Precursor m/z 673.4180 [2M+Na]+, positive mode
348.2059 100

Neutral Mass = 325.2154
Formula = C20H27N3O
Precursor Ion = C40H54N6NaO2+
Instrument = Bruker timsTOF Pro 2
Collision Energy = stepped 20/40/60 eV
Ccs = 261.7
